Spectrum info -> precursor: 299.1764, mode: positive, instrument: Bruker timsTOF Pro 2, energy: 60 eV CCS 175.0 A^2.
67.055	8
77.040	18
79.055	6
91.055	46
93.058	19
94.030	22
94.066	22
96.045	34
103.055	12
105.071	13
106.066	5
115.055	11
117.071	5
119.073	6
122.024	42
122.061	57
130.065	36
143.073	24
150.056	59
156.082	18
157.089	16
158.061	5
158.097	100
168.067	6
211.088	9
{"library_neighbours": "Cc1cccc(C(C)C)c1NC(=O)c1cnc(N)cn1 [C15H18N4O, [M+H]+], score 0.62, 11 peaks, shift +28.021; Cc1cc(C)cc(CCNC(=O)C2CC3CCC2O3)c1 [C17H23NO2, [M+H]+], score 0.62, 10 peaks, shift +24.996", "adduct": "[M+H]+", "candidate_formulas": "C18H22N2O2 (+3.3 ppm), C15H26ClF3 (+5.4 ppm), C13H22F4N2O (+7.7 ppm), C11H19FN8O (+8.5 ppm); 23 CHNOPSFCl formulas within 10 ppm", "formula": "C18H22N2O2", "rdbe": "9", "smiles": "Cc1cccc(C(C)C)c1NC(=O)c1coc(C2CCC2)n1"}
